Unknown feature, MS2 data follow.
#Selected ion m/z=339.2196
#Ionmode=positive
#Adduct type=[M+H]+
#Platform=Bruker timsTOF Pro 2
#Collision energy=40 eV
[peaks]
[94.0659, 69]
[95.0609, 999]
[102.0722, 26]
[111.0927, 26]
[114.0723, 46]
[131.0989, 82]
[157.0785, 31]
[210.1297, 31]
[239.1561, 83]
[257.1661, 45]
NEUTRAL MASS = 338.2118
PRECURSOR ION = C17H28FN4O2+
FRAGMENTS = 239.1561 C13H20FN2O+, 131.0989 C6H12FN2+, 95.0609 C5H7N2+
FORMULA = C17H27FN4O2
RDBE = 6
GROUPS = amide, alcohol, tertiary amine, pyrrolidine, imidazole
SMILES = Cn1ccnc1CN1CC(F)CC1CNC(=O)CC1(O)CCCC1
